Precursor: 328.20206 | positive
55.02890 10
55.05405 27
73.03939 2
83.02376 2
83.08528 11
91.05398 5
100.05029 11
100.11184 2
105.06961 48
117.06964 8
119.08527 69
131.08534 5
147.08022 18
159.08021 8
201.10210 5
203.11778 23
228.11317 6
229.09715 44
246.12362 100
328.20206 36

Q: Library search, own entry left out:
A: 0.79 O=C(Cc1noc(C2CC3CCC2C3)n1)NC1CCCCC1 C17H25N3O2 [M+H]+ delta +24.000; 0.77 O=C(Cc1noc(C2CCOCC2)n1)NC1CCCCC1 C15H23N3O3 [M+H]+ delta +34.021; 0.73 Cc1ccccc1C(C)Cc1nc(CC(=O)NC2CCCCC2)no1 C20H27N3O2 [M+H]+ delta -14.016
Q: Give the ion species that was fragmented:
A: [M+H]+
Q: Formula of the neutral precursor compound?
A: C19H25N3O2
Q: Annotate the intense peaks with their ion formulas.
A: 246.12362 C13H16N3O2+, 229.09715 C13H13N2O2+, 203.11778 C12H15N2O+, 119.08527 C9H11+, 105.06961 C8H9+, 100.05029 C3H6N3O+, 83.08528 C6H11+, 55.05405 C4H7+
Q: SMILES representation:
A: Cc1cccc(CCc2nc(CC(=O)NC3CCCCC3)no2)c1
Q: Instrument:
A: Orbitrap ID-X
Q: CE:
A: stepped or merged NCE 20/30/60
